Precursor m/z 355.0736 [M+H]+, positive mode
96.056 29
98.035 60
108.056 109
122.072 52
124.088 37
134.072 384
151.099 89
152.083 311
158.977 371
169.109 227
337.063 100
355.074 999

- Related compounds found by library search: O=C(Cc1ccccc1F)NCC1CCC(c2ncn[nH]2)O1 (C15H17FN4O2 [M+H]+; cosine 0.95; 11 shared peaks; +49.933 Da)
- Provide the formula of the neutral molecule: C15H16Cl2N4O2
- Annotated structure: O=C(Cc1cccc(Cl)c1Cl)NCC1CCC(c2ncn[nH]2)O1
- What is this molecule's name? 2-(2,3-dichlorophenyl)-N-{[(2R,5S)-5-(1H-1,2,4-triazol-5-yl)oxolan-2-yl]methyl}acetamide
- Instrument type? Bruker timsTOF Pro 2
- Energy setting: stepped 20/40/60 eV
